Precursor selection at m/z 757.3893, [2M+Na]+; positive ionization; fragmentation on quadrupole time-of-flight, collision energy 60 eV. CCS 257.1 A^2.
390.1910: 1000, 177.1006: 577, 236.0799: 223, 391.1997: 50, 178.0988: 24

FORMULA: C20H25N5O2
GROUPS: lactam, urea, benzene ring, piperidine, pyrazole
SMILES: CN1CC2C(CCCN2C(=O)NCCc2ccc(-n3cccn3)cc2)C1=O
